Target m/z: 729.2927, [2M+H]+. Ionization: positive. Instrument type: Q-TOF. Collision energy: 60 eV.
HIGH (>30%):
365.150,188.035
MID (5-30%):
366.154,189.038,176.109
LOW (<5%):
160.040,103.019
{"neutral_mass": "364.1423", "formula": "C21H20N2O4", "name": "5-(6-methoxy-2,3,4,5-tetrahydro-1H-3-benzazepine-3-carbonyl)-2-methyl-2,3-dihydro-1H-isoindole-1,3-dione", "smiles": "COc1cccc2c1CCN(C(=O)c1ccc3c(c1)C(=O)N(C)C3=O)CC2"}
